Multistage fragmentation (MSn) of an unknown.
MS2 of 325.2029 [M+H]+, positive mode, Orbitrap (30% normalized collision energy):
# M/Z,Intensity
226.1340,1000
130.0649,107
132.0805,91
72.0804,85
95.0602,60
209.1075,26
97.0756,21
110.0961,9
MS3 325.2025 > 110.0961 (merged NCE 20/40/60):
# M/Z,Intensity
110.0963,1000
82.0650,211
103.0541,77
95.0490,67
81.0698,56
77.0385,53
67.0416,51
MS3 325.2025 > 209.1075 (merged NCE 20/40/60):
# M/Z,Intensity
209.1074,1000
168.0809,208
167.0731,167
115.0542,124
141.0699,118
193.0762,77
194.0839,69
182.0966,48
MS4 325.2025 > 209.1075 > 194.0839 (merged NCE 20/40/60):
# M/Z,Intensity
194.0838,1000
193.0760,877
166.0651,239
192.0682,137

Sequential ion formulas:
C19H25N4O+ -(C12H13N3O)-> C7H12N+
C19H25N4O+ -(C5H12N2O)-> C14H13N2+ -(CH3)-> C13H10N2+
Assigned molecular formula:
C19H24N4O
Any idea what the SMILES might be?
Cc1cc(CN2Cc3ccccc3CC2C(=O)N2CCCC2)n[nH]1
